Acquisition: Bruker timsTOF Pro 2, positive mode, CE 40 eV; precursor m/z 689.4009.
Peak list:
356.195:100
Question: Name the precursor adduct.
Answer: [2M+Na]+
Question: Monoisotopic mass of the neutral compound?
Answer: 333.2052
Question: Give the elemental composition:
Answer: C18H27N3O3
